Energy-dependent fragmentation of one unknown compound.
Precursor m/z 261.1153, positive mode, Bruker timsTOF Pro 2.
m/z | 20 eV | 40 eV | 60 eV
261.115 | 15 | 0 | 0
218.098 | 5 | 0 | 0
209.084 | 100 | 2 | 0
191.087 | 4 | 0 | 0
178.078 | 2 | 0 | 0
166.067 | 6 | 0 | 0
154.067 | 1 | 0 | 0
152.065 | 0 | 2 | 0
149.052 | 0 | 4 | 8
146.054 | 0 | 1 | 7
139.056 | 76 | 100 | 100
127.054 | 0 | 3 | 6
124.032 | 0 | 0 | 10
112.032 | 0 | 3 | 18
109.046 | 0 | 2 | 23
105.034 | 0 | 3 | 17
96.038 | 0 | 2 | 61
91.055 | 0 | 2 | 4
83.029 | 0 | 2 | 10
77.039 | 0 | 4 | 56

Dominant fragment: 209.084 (C9H10FN4O+) at low energy, 139.056 (C8H8FO+) at high energy.
Adduct	[M+H]+
Formula	C13H13FN4O
Smiles	Fc1cc(Cc2nnnn2CC#CC)ccc1OC
